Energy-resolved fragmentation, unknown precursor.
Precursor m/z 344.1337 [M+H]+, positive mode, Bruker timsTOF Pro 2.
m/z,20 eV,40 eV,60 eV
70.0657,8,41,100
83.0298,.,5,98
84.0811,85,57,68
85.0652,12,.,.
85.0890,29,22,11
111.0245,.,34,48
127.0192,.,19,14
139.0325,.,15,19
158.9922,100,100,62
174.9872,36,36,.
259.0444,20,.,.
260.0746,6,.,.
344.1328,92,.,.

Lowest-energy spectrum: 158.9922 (C6H4FO2S+) on top. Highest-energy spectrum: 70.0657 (C4H8N+) on top.
FRAGMENTS: 259.0444 C11H12FO4S+; 174.9872 C6H4FO3S+; 158.9922 C6H4FO2S+; 111.0245 C6H4FO+; 85.0890 C5H11N+; 85.0652 C5H9O+; 84.0811 C5H10N+; 83.0298 C5H4F+
FORMULA: C16H22FNO4S
SMILES: CCN(C1CC1)S(=O)(=O)c1ccc(OC2CCOCC2)c(F)c1
